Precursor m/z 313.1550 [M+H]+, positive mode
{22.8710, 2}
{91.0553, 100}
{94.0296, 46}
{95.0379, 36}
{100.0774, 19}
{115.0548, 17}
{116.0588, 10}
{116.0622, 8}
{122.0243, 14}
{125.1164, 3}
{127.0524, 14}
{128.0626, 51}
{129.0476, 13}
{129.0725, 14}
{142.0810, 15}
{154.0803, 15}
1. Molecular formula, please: C18H20N2O3
2. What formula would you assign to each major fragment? 128.0626 C10H8+; 94.0296 C5H4NO+; 91.0553 C7H7+
3. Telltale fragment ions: 91.0553 = benzyl/tropylium
4. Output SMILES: O=C(c1cc[nH]c(=O)c1)N1CCCC1(CO)Cc1ccccc1
5. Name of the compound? 4-[2-benzyl-2-(hydroxymethyl)pyrrolidine-1-carbonyl]-1,2-dihydropyridin-2-one
6. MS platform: Bruker timsTOF Pro 2
7. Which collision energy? 60 eV
8. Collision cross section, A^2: 251.6
